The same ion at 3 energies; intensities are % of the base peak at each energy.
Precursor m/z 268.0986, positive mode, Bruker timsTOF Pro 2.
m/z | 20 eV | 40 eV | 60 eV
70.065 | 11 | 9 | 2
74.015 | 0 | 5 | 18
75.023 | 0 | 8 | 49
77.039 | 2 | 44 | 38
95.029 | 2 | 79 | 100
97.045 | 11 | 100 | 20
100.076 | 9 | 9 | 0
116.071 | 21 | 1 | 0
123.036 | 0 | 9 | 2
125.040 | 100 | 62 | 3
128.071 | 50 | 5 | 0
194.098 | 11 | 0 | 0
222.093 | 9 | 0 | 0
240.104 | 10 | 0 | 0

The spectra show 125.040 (C7H6FO+) as the strongest signal at low energy, with 95.029 (C6H4F+) taking its place at high energy.
Question: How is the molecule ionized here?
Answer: [M+H]+
Question: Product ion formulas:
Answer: 240.104 C12H15FNO3+, 194.098 C11H13FNO+, 128.071 C6H10NO2+, 125.040 C7H6FO+, 116.071 C5H10NO2+, 97.045 C6H6F+, 95.029 C6H4F+, 77.039 C6H5+
Question: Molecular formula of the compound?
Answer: C13H14FNO4
Question: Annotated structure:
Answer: O=C(O)CN(C(=O)COc1ccccc1F)C1CC1
